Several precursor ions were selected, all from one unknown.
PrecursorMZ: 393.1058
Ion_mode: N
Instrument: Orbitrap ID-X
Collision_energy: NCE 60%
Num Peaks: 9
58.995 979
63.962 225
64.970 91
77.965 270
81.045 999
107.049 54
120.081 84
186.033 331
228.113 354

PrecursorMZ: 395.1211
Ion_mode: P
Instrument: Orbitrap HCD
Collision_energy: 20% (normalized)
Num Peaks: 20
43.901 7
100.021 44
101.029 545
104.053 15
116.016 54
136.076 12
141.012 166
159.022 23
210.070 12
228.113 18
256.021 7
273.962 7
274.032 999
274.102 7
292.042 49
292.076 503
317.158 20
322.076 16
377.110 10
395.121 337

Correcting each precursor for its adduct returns 394.1131 from 393.1058 as [M-H]-, 394.1138 from 395.1211 as [M+H]+.
Q: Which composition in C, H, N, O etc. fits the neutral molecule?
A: C17H22N4O3S2
Q: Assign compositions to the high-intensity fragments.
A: from the [M+H]+ precursor, 292.076 C13H14N3O3S+, 116.016 C4H6NOS+, 101.029 C4H7NS+, 100.021 C4H6NS+
Q: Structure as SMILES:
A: Cc1cc(C)cc(NC(=O)c2cn(C)nc2S(=O)(=O)N2CCSCC2)c1
Q: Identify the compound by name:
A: N-(3,5-DIMETHYLPHENYL)-1-METHYL-3-(THIOMORPHOLINE-4-SULFONYL)-1H-PYRAZOLE-4-CARBOXAMIDE
